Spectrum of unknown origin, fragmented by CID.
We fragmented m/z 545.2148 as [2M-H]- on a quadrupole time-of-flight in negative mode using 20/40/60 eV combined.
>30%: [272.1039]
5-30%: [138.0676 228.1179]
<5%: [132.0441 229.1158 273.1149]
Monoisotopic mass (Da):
273.1113
Proposed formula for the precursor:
C28H29N6O6-
Annotate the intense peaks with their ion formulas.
272.1039 C14H14N3O3-, 138.0676 C6H8N3O-
m/z 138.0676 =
C6H8N3O-
Elemental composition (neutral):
C14H15N3O3
Unsaturation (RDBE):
9
Putative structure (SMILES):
CC(C(=O)NCc1cccc(C(=O)O)c1)n1cccn1
